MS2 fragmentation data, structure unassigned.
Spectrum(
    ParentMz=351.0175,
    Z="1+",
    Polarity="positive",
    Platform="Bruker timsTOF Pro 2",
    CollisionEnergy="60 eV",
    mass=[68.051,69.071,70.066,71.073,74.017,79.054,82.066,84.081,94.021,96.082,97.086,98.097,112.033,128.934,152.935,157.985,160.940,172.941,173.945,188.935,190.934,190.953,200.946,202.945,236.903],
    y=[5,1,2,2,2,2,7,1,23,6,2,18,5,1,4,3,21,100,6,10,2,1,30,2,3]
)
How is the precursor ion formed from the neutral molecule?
[M+H]+
Formula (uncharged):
C12H16BrFN2O2S
Compound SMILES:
O=S(=O)(NCCC1CCNC1)c1ccc(F)cc1Br
Record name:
2-bromo-4-fluoro-N-[2-(pyrrolidin-3-yl)ethyl]benzene-1-sulfonamide
